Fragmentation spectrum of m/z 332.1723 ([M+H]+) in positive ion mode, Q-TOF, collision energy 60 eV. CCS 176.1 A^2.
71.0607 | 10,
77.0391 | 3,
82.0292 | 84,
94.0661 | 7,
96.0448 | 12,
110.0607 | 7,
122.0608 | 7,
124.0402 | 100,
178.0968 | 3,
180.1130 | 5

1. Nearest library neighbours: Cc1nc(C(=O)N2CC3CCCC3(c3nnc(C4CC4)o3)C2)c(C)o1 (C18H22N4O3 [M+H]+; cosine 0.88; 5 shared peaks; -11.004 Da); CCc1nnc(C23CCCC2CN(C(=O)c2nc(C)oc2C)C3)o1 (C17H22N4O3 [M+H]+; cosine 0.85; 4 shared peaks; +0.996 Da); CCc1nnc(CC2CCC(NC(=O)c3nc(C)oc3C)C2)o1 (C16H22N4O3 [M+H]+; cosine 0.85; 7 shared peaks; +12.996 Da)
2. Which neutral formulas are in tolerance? C16H21N5O3 (+1.8 ppm), C10H22N9O2P (+4.9 ppm), C13H27F2NO4S (+6.5 ppm), C9H26N5O6P (+8.9 ppm), C14H20F3N5O (+9.1 ppm); 36 CHNOPSFCl formulas within 10 ppm
3. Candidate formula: C16H21N5O3
4. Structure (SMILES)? C1CC(c2cc(O)nc(N(C)C)n2)CN1C(=O)c1nc(C)oc1C
